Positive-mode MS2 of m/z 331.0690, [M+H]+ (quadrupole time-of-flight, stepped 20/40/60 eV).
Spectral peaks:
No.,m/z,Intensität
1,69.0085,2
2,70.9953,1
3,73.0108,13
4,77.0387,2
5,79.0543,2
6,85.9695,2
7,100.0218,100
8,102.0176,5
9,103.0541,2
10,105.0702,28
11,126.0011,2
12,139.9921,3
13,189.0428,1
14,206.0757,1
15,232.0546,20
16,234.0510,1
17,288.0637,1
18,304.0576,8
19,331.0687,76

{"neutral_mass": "330.0609", "precursor_ion": "C15H15N4OS2+", "fragments": "232.0546 C11H10N3OS+, 139.9921 C4H2N3OS+, 105.0702 C8H9+, 100.0218 C4H6NS+", "formula": "C15H14N4OS2", "rdbe": "11", "groups": "amide, benzene ring, thiazole", "smiles": "Cc1ccc(Cc2nnc(NC(=O)c3scnc3C)s2)cc1"}
